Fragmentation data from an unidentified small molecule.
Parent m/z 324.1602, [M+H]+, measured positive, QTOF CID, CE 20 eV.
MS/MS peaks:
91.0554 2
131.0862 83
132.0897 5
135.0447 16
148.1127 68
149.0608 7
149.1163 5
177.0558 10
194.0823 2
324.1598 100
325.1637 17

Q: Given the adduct [M+H]+, what is the neutral mass? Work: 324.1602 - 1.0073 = 323.1529 Da.
For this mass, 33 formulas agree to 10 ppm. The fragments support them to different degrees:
C17H22FNO4 -1.1 ppm, 87%
C20H21NO3 +2.4 ppm, 87%
C17H25NO3S -8.0 ppm, 87%
Parsimony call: C20H21NO3 (+2.4 ppm, RDBE 11) beats C17H22FNO4, which covers the fragments equally but needs more heteroatom kinds.
So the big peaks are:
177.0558 C10H9O3+, loss of C10H13N
149.0608 C9H9O2+, loss of C11H13NO
148.1127 C10H14N+, loss of C10H8O3
135.0447 C8H7O2+, loss of C12H15NO
131.0862 C10H11+, loss of C10H11NO3
Fragment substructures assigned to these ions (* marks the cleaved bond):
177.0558 *C(=O)CCc1cccc2c1OCO2
149.0608 *CCc1cccc2c1OCO2
148.1127 *NCC1CCc2ccccc21
135.0447 *Cc1cccc2c1OCO2
Solution: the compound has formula C20H21NO3 and SMILES O=C(CCc1cccc2c1OCO2)NCC1CCc2ccccc21.
